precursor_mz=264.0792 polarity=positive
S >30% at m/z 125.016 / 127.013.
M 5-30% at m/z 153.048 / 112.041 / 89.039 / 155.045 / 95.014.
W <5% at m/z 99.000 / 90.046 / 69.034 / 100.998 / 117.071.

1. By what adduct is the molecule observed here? [M+H]+
2. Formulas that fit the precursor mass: C7H13F4N3OS (+1.4 ppm), C14H14ClNO2 (+2.3 ppm), C10H18NO3PS (-9.8 ppm); 31 CHNOPSFCl formulas within 10 ppm
3. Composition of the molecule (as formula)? C14H14ClNO2
4. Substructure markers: 125.016 = chlorobenzyl
5. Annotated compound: N-[1-(4-chlorophenyl)propyl]furan-3-carboxamide
6. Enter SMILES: CCC(NC(=O)c1ccoc1)c1ccc(Cl)cc1
7. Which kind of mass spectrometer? Bruker timsTOF Pro 2
8. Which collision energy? 20/40/60 eV combined
9. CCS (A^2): 158.4
